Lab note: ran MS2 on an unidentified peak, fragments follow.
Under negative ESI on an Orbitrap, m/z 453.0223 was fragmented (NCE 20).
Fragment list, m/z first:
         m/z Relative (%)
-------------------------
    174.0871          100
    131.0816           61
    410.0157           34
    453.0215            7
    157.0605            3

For [M-H]- the neutral molecule weighs 453.0223 + 1.0073 = 454.0296.
Allowing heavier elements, C17H19BrN4O4S fits at -3.2 ppm (RDBE 10).
Fragment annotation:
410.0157 C16H17BrN3O3S-, loss of isocyanic acid (CHNO)
174.0871 C6H12N3O3-, loss of C11H6BrNOS
157.0605 C6H9N2O3-, loss of C11H9BrN2OS
131.0816 C5H11N2O2-, loss of C12H7BrN2O2S
Observed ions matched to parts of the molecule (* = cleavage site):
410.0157 *NCCCC(NC(=O)Cc1csc(-c2cccc(Br)c2)n1)C(=O)O
174.0871 *NC(CCCNC(N)=O)C(=O)O
157.0605 *C(CCCNC(N)=O)C(=O)O
131.0816 *NCCCC(N*)C(=O)O
The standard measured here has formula C17H19BrN4O4S and structure C(CCNC(N)=O)C(NC(=O)Cc1csc(-c2cccc(Br)c2)n1)C(=O)O.
